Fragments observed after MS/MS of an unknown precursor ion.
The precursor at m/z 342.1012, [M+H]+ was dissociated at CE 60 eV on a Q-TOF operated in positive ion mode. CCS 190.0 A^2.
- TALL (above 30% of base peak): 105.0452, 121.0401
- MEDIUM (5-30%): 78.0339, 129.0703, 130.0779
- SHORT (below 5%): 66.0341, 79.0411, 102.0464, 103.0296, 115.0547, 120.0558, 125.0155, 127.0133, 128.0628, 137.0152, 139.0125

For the [M+H]+ case the neutral comes to 342.1012 - 1.0073 = 341.0939 Da.
Accurate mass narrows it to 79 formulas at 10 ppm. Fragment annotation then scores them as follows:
C13H13F2N5O4 +1.1 ppm, 97%
C11H15F4N5OS +1.7 ppm, 97%
C18H16ClN3O2 +2.4 ppm, 95%
C17H16N3O3P +2.9 ppm, 96%
C16H12FN5O3 +4.4 ppm, 97%
The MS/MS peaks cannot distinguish C18H16ClN3O2 from C13H13F2N5O4. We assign C18H16ClN3O2 (+2.4 ppm error, RDBE 12).
Identify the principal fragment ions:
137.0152 C8H6Cl+, loss of C10H11N3O2
130.0779 C10H10+, loss of C8H7ClN3O2
129.0703 C10H9+, loss of C8H8ClN3O2
125.0155 C7H6Cl+, loss of C11H11N3O2; chlorobenzyl
121.0401 C6H5N2O+, loss of C12H12ClNO
105.0452 C6H5N2+, loss of C12H12ClNO2
79.0411 C5H5N+, loss of C13H12ClN2O2
78.0339 C5H4N+, loss of C13H13ClN2O2
The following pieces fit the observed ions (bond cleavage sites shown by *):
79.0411 *c1cccnc1
78.0339 *c1cccnc1
Everything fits 3-{5-[4-(3-chlorophenyl)oxan-4-yl]-1,2,4-oxadiazol-3-yl}pyridine, C18H16ClN3O2, SMILES Clc1cccc(C2(c3nc(-c4cccnc4)no3)CCOCC2)c1.
